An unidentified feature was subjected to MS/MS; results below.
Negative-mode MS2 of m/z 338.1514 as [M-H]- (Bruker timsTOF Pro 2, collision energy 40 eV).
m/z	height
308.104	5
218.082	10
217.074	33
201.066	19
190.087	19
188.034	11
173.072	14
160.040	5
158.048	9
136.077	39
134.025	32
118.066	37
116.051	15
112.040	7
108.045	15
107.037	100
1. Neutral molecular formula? C19H21N3O3
2. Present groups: amide, lactam, benzene ring, pyridine
3. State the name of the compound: N-(3-ethoxyphenyl)-1-methyl-5-oxo-2-(pyridin-3-yl)pyrrolidine-3-carboxamide
4. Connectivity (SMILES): CCOc1cccc(NC(=O)C2CC(=O)N(C)C2c2cccnc2)c1
